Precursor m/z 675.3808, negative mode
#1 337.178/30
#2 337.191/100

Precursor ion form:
[2M-H]-
State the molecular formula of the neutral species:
C16H26N4O4
The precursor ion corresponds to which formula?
C32H51N8O8-
Which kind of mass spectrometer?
Bruker timsTOF Pro 2
Collision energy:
20 eV
Collision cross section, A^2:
269.6
